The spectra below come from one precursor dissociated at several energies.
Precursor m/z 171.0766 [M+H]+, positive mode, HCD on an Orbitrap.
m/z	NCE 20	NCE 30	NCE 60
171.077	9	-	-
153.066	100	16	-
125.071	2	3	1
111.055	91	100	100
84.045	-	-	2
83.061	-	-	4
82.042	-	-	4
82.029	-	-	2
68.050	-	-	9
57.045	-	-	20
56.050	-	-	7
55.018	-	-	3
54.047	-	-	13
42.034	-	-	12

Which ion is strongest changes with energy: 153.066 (C7H9N2O2+) at the low end, 111.055 (C5H7N2O+) at the high end.
Fragments	153.066 C7H9N2O2+, 111.055 C5H7N2O+, 57.045 C2H5N2+, 54.047 C4H6+, 42.034 C2H4N+
Formula	C7H10N2O3
Smiles	C1(C)=NNC(=O)C1CCC(=O)O
